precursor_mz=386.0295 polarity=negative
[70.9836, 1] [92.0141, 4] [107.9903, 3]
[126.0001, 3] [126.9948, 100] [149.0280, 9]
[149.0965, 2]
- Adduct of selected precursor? [M-H]-
- Molecular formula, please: C16H18ClNO4S2
- Deduce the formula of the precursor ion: C16H17ClNO4S2-
- Exercise: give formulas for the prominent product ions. 149.0280 C5H9O3S-, 126.9948 C6H4ClO-, 126.0001 C5H4NOS-
- Output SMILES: O=S(=O)(Cc1csc(COc2ccc(Cl)cc2)n1)CC1CCOC1
- Instrument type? Bruker timsTOF Pro 2
- Which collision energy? 60 eV
- Collision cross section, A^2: 190.2
